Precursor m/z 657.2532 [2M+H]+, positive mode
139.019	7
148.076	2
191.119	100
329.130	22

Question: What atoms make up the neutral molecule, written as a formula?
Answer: C18H17FN2O3
Question: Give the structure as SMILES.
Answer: O=C(c1ccc(F)cc1O)N1CC2CC(C1)c1cccc(=O)n1C2
Question: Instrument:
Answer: Bruker timsTOF Pro 2
Question: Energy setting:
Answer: 60 eV
Question: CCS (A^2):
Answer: 233.0
